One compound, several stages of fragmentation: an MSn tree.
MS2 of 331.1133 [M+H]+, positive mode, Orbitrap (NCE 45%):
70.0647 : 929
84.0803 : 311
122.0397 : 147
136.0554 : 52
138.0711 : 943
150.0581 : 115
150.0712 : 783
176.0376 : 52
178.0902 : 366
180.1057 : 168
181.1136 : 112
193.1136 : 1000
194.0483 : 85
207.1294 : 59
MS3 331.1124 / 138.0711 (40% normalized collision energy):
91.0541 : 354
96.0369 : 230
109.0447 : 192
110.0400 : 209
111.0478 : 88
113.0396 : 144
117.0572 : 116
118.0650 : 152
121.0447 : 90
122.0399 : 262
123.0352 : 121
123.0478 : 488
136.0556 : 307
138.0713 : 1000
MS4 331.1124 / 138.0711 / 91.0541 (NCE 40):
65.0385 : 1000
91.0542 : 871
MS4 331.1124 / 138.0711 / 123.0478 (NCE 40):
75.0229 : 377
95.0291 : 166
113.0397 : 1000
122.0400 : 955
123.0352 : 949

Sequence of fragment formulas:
C14H20FN2O4S+, minus C6H11NO4S gives C8H9FN+, minus CH2FN gives C7H7+
C14H20FN2O4S+, minus C6H11NO4S gives C8H9FN+, minus CH3 gives C7H6FN+
Question: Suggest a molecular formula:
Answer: C14H19FN2O4S
Question: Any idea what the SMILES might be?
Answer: O=C(O)CS(=O)(=O)CCN1CCN(c2ccc(F)cc2)CC1
